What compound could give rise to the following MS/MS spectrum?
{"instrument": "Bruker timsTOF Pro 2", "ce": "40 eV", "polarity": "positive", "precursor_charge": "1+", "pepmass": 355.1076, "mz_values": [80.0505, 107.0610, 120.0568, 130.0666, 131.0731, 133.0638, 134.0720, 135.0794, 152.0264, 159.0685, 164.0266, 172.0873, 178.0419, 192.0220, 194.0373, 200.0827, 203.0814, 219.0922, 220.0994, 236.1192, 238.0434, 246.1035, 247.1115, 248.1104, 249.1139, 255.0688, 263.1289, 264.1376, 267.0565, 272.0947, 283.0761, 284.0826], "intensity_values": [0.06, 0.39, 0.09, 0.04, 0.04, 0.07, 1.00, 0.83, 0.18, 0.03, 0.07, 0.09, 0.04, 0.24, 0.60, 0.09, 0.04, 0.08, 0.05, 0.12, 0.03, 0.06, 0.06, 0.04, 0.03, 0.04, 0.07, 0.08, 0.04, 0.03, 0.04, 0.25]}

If [M+H]+ is correct, the neutral compound is 355.1076 - 1.0073 = 354.1003 Da.
Mass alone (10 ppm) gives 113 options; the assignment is C17H15ClN6O, error +2.1 ppm, RDBE 13.
Assigned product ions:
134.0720 C7H8N3+, loss of C10H8ClN3O
107.0610 C6H7N2+, loss of C11H9ClN4O
Give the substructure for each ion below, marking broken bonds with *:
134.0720 *N1CCc2cncnc2C1
These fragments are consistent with 1-(3-chlorophenyl)-5-methyl-4-{5H,6H,7H,8H-pyrido[3,4-d]pyrimidine-7-carbonyl}-1H-1,2,3-triazole, C17H15ClN6O (Cc1c(C(=O)N2CCc3cncnc3C2)nnn1-c1cccc(Cl)c1).
